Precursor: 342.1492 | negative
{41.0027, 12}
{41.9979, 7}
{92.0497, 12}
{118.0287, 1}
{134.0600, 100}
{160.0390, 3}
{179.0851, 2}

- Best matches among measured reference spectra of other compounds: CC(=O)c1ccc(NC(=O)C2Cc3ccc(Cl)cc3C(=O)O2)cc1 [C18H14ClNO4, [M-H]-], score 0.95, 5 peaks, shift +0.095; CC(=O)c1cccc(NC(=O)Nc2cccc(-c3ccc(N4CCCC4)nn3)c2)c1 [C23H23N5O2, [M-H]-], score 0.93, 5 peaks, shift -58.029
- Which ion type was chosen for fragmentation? [M-H]-
- Candidate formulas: C23H21NO2 (-2.2 ppm), C18H24F3NS (-4.9 ppm), C21H20F3N (+4.9 ppm); 25 CHNOPSFCl formulas within 5 ppm
- Formula: C23H21NO2
- Structurally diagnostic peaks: 41.9979 = cyanate
- Report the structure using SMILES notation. CC(=O)c1cccc(NC(=O)c2ccccc2CCc2ccccc2)c1
- MS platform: Orbitrap ID-X
- Energy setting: NCE 60
